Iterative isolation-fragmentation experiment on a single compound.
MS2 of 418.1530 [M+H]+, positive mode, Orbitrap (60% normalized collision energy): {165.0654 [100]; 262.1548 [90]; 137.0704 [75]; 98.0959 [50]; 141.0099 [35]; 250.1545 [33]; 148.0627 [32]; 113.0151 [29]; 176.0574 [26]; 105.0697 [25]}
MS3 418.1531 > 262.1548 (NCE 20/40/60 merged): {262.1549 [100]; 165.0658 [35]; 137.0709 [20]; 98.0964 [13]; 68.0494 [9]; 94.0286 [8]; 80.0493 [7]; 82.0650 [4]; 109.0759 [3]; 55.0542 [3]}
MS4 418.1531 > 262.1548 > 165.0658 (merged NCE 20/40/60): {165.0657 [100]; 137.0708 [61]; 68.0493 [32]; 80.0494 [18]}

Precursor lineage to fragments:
C21H25ClN3O4+ -(C7H5ClO2)-> C14H20N3O2+ -(C6H11N)-> C8H9N2O2+
Question: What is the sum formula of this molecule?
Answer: C21H24ClN3O4
Question: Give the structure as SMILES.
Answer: CC1CCN(C(=O)c2cc(NC(=O)COc3ccc(Cl)cc3)c(=O)n(C)c2)CC1
